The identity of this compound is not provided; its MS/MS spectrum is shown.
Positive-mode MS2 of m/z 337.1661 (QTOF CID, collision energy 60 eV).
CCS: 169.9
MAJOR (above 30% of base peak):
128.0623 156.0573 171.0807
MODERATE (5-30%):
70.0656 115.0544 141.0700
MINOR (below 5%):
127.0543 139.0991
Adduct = [M+H]+
Neutral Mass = 336.1586
Precursor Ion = C19H21N4O2+
Fragments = 171.0807 C12H11O+, 128.0623 C10H8+, 70.0656 C4H8N+
Diagnostic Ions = 70.0656 = pyrrolinium (proline/pyrrolidine immonium)
Formula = C19H20N4O2
Rdbe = 12
Groups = amide; methoxy; benzene ring; pyrrolidine
Smiles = COc1ccc2cccc(CC(=O)N3CCC(n4cncn4)C3)c2c1
